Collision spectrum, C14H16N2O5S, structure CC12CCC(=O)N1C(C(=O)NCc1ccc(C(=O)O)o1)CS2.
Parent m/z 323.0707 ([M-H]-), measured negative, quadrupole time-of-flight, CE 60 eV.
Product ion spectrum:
strong (>30%): 96.046
medium (5-30%): 102.002 122.061 120.045
weak (<5%): 113.007 107.037 110.061
CCS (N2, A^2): 168.9
